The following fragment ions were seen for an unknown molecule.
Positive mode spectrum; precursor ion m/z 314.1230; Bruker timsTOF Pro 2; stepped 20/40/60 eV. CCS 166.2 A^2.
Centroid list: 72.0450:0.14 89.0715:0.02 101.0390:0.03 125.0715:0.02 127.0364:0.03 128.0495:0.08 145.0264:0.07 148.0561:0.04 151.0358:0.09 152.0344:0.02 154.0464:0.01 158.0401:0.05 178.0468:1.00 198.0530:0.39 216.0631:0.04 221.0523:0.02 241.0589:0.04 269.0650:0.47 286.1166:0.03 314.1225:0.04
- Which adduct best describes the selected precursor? [M+H]+
- Composition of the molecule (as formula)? C13H14F3N5O
- Assigned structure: O=C(NCc1cn(-c2ccccc2C(F)(F)F)nn1)N(C)C
